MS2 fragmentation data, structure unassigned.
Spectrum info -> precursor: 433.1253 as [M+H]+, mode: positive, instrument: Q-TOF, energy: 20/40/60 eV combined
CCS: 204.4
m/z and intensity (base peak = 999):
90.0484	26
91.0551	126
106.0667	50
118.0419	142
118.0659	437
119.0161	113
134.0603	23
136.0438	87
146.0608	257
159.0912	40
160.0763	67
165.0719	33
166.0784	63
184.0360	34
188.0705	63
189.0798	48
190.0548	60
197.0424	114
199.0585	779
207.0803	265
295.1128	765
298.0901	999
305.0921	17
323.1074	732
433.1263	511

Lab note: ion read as [M+H]+, so M = 433.1253 - 1.0073 = 432.1180 Da.
Considering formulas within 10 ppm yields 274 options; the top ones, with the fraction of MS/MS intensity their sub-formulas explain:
C19H18F2N6O2S +0.1 ppm, 100%
C21H24N2O4S2 +0.6 ppm, 100%
C13H20N8O7S +1.1 ppm, 100%
Equally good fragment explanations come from C21H24N2O4S2 and C13H20N8O7S. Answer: C21H24N2O4S2, with +0.6 ppm error and RDBE 11.
Working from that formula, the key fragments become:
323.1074 C15H19N2O4S+, loss of C6H6S
298.0901 C17H16NO2S+, loss of C4H9NO2S
199.0585 C13H11S+, loss of C8H14N2O4S
146.0608 C9H8NO+, loss of C12H17NO3S2
118.0659 C8H8N+, loss of C13H17NO4S2
118.0419 C8H6O+, loss of C13H19N2O3S2
91.0551 C7H7+, loss of C14H18N2O4S2; benzyl/tropylium
Proposed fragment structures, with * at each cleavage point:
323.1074 *C(C(=O)NCCC(=O)NC1CCS(=O)(=O)C1)c1ccccc1
298.0901 *C(=O)CCNC(=O)C(Sc1ccccc1)c1ccccc1
199.0585 *C(Sc1ccccc1)c1ccccc1
146.0608 *CNC(=O)C(*)c1ccccc1
ID: C(=O)(NCCC(=O)NC1CCS(=O)(=O)C1)C(Sc1ccccc1)c1ccccc1  FORMULA: C21H24N2O4S2
